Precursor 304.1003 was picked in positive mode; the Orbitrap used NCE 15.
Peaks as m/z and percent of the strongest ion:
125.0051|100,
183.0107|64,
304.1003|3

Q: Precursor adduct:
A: [M+H]+
Q: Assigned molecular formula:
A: C16H17NO3S
Q: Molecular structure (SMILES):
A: CCN(C(=O)COC(=O)c1ccc(C)s1)c1ccccc1
